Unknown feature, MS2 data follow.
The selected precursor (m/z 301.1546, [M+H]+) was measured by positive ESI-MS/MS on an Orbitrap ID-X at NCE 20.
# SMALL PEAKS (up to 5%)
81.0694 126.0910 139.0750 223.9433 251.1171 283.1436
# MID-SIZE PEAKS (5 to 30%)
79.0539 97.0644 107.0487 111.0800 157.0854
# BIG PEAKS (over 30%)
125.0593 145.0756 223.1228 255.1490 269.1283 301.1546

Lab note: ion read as [M+H]+, so M = 301.1546 - 1.0073 = 300.1473 Da.
Filtering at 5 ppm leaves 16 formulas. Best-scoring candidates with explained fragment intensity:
C17H20N2O3 -0.2 ppm, 99%
C8H22FN6O3P -0.6 ppm, 75%
C10H20N8OS -2.5 ppm, 64%
C14H21FN2O4 -4.0 ppm, 82%
Top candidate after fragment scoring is C17H20N2O3 at -0.2 ppm with RDBE 9.
Working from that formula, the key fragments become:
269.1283 C16H17N2O2+, loss of methanol (CH4O)
255.1490 C16H19N2O+, loss of formic acid (or H2O + CO) (CH2O2)
223.1228 C15H15N2+, loss of C2H6O3
157.0854 C8H13O3+, loss of C9H8N2
145.0756 C9H9N2+, loss of C8H12O3
125.0593 C7H9O2+, loss of C10H12N2O
111.0800 C7H11O+, loss of C10H10N2O2
97.0644 C6H9O+, loss of C11H12N2O2
79.0539 C6H7+, loss of C11H14N2O3
Substructures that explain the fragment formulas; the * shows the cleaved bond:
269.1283 *C1CCC(C(=O)O)(n2cc(-c3ccccc3)cn2)CC1
255.1490 *C1(n2cc(-c3ccccc3)cn2)CCC(OC)CC1
223.1228 *C1CCC(*)(n2cc(-c3ccccc3)cn2)CC1
157.0854 *C1(C(=O)O)CCC(OC)CC1
All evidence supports C17H20N2O3 with the connectivity COC1CCC(C(=O)O)(n2cc(-c3ccccc3)cn2)CC1.
